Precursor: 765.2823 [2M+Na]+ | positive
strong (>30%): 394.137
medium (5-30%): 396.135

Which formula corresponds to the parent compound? C20H22FN3OS. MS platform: Bruker timsTOF Pro 2. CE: 20/40/60 eV combined. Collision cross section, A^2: 269.4.
